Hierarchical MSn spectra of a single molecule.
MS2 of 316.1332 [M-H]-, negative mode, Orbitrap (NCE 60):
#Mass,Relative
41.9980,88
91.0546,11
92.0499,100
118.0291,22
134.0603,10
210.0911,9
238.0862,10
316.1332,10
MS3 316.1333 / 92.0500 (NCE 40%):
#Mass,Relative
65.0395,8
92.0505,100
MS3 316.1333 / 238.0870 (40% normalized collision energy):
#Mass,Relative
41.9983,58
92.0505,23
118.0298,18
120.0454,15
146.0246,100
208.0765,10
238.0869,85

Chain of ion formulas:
C21H18NO2-, minus C15H12O2 gives C6H6N-
C21H18NO2-, minus C6H6 gives C15H12NO2-
FORMULA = C21H19NO2
NAME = N-{3-[hydroxy(phenyl)methyl]phenyl}-4-methylbenzamide
SMILES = Cc1ccc(C(=O)Nc2cccc(C(O)c3ccccc3)c2)cc1
